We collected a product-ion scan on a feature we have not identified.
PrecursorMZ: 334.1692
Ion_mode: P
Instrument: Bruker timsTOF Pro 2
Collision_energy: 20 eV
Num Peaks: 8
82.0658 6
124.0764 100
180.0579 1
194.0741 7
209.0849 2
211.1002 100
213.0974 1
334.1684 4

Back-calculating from [M+H]+, 334.1692 - 1.0073 yields a neutral mass of 333.1619 Da.
Of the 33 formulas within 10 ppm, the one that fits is C18H24ClN3O (+3.4 ppm, RDBE 8).
Candidate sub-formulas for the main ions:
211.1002 C11H16ClN2+, loss of C7H9NO
194.0741 C11H13ClN+, loss of C7H12N2O
124.0764 C7H10NO+, loss of C11H15ClN2
82.0658 C5H8N+, loss of C13H17ClN2O
Substructures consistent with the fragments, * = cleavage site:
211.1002 *NCC1CCN(c2ccccc2Cl)C1
194.0741 *CC1CCN(c2ccccc2Cl)C1
124.0764 *C(C)c1c(C)noc1C
82.0658 *CC1CCN(*)C1
So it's Cc1noc(C)c1C(C)NCC1CCN(c2ccccc2Cl)C1, which fits C18H24ClN3O.
